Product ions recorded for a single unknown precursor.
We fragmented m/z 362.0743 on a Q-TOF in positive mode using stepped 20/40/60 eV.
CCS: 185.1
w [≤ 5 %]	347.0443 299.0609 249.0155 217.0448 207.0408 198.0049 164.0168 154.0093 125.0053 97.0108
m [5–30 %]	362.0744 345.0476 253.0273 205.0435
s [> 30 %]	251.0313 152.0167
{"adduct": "[M+H]+", "formula": "C15H15N5O2S2", "smiles": "NC(=O)c1cnn(CCc2nc3sc4c(c3c(=O)[nH]2)CCSC4)c1"}
